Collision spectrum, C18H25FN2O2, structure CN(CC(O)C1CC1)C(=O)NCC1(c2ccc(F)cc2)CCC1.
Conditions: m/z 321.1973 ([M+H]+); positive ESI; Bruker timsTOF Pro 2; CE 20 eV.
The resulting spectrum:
98.0969 93
116.1076 10
131.0860 19
141.1027 5
303.1875 100
Ion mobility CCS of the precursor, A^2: 173.9
